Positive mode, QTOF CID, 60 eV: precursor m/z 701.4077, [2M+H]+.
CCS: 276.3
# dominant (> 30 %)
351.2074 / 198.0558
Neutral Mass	350.1994
Formula	C22H26N2O2
Precursor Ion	C44H53N4O4+
Fragments	351.2074 C22H27N2O2+; 198.0558 C12H8NO2+
Smiles	O=C(c1ccc(Oc2cccnc2)cc1)N1CCCC(C2CCC2)CC1
Name	4-cyclobutyl-1-[4-(pyridin-3-yloxy)benzoyl]azepane
